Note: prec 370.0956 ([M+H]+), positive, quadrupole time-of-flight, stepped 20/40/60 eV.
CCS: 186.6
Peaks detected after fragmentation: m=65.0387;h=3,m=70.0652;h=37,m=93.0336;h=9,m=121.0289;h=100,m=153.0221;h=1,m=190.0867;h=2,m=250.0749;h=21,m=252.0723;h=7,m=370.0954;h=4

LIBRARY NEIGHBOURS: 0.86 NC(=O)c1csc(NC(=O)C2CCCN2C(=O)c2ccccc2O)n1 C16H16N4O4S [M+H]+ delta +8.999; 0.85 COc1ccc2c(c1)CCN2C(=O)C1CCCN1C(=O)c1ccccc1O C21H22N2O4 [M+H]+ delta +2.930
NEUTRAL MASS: 369.0880
FORMULA: C19H16ClN3O3
DIAGNOSTIC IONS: 70.0652 = pyrrolinium (proline/pyrrolidine immonium)
SMILES: O=C(c1ccccc1O)N1CCCC1c1nc(-c2cccc(Cl)c2)no1
